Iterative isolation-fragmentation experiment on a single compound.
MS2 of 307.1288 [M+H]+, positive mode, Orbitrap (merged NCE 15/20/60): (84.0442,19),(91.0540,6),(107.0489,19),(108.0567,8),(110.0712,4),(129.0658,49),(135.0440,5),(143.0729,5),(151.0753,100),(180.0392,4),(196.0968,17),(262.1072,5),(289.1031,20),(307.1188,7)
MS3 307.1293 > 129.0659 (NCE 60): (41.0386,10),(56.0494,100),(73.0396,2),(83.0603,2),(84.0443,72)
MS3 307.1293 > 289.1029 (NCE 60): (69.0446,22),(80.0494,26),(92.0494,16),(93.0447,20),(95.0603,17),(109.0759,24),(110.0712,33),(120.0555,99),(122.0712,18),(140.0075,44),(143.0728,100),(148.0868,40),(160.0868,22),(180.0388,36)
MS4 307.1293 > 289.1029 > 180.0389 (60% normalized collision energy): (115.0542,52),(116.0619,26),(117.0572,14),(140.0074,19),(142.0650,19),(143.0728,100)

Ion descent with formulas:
C15H19N2O5+ -(C10H10O3)-> C5H9N2O2+
{"formula": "C15H18N2O5", "smiles": "COc1ccc(CC(=O)NC2CCC(=O)NC2=O)cc1OC"}
